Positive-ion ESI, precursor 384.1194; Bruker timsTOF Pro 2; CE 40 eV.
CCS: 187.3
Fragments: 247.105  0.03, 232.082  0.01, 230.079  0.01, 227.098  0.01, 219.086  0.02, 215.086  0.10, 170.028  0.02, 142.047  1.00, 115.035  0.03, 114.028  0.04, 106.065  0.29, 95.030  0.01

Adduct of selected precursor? [M+H]+. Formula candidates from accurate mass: C17H19F2N3O3S (+1.6 ppm), C16H18FN3O7 (-2.0 ppm), C12H26Cl2F2N3O2P (+3.5 ppm), C14H19Cl2N9 (-5.0 ppm), C19H20ClF2NO3 (+5.6 ppm); 134 CHNOPSFCl formulas within 10 ppm. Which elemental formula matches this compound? C17H19F2N3O3S. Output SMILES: Cc1ccc(NC(=O)CNc2cc(F)cc(F)c2)cc1S(=O)(=O)N(C)C.
